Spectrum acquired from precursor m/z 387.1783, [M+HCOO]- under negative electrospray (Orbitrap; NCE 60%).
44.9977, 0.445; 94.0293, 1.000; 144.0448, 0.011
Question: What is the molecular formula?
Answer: C17H22N6O2
Question: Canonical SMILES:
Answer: Cc1nc2n(n1)CC(NC(=O)N1CCC(Oc3ccncc3)C1)CC2
